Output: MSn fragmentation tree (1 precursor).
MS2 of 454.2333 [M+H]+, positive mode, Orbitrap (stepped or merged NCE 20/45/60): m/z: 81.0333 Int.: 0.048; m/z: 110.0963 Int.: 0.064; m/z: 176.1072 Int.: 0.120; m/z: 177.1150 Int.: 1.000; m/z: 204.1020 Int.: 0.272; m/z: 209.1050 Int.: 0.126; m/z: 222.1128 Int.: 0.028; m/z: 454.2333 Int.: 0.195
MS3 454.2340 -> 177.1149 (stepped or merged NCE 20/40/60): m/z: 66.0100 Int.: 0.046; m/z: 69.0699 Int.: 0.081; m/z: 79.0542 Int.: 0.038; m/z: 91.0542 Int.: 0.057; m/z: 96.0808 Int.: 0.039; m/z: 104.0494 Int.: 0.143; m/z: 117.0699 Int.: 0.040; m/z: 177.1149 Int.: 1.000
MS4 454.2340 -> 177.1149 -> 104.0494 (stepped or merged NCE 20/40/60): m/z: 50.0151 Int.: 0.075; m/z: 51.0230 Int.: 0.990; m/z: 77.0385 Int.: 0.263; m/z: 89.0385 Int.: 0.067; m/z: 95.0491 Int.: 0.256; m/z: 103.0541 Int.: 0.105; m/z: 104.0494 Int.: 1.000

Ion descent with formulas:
C25H32N3O5+ -(C14H17N2O4)-> C11H15NO+ -(C4H9O)-> C7H6N+
Formula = C25H31N3O5
Class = Azoles
Name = Cenerimod
Smiles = CCc1cc(-c2noc(-c3cc(OC)nc(C4CCCC4)c3)n2)cc(C)c1OCC(O)CO
